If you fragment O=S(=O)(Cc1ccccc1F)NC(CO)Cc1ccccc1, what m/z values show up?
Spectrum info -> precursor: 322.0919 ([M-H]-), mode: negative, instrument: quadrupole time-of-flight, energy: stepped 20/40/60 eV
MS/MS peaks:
large, over 30%	322.093 [C16H17FNO3S-] 188.019 [C7H7FNO2S-] 168.013 [C7H6NO2S-]
medium, 5 to 30%	120.046 118.066 [C8H8N-] 254.119 92.051 162.056 116.050 [C8H6N-]
small, up to 5%	182.028 [C8H8NO2S-] 230.029 [C9H9FNO3S-] 78.973 [HNO2S-] 121.991 [C2H4NO3S-] 63.963 [O2S-] 213.046 [C9H11NO3S-] 302.086 [C16H16NO3S-]
